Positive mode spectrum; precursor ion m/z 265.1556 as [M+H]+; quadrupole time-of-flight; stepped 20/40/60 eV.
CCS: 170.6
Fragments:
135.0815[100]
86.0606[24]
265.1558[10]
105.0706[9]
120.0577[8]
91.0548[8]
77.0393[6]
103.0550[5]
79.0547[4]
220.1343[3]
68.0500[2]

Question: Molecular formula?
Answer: C14H20N2O3
Question: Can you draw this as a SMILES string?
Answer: COc1cc(CNC(=O)C2CC(O)CN2)ccc1C
